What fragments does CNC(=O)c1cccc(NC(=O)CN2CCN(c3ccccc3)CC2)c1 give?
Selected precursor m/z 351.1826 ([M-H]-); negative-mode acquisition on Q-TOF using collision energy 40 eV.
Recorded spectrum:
SMALL (0-5%) at m/z 96.046 [C5H6NO-] / 189.068 [C10H9N2O2-].
MEDIUM (5-30%) at m/z 92.051 [C6H6N-] / 118.030 [C7H4NO-] / 118.067 [C8H8N-] / 175.051 [C9H7N2O2-] / 351.184 [C20H23N4O2-].
LARGE (30-100%) at m/z 149.073 [C8H9N2O-].
